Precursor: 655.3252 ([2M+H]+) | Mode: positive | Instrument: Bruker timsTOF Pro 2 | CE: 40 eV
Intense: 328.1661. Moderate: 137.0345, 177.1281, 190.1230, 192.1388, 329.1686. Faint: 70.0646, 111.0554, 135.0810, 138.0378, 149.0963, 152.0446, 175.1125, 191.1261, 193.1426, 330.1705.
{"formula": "C18H21N3O3", "precursor_ion": "C36H43N6O6+", "smiles": "CCOc1ccc(C2CCCN2C(=O)Cn2cccnc2=O)cc1"}
